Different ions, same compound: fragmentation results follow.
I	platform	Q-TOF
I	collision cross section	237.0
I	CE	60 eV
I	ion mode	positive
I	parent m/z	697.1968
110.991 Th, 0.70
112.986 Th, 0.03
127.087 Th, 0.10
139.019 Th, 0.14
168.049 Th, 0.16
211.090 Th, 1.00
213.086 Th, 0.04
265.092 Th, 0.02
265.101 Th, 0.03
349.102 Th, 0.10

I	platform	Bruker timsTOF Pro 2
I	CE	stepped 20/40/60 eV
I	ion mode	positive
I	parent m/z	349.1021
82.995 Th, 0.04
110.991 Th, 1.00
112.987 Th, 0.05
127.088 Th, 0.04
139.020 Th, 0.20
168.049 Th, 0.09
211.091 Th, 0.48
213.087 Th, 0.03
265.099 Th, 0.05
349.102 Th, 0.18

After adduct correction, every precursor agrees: 348.0948 from 697.1968 as [2M+H]+, 348.0948 from 349.1021 as [M+H]+.
Formula	C17H17FN2O3S
Fragments	from the [2M+H]+ precursor, 349.102 C17H18FN2O3S+; 211.090 C10H15N2OS+; 139.019 C7H4FO2+; 127.087 C6H11N2O+
Smiles	O=C(c1cccs1)N1CCCN(C(=O)c2c(O)cccc2F)CC1
